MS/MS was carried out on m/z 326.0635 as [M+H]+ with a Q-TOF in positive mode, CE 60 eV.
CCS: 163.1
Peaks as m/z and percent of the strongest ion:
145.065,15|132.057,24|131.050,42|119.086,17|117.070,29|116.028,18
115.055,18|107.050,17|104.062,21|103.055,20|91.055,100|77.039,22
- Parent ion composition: C13H16N3O3S2+
- Note: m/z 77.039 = C6H5+
- Neutral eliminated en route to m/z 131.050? C4H9N3O2S2
- Neutral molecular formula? C13H15N3O3S2
- Structural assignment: CN(c1nncs1)S(=O)(=O)c1cccc2c1OC(C)(C)C2
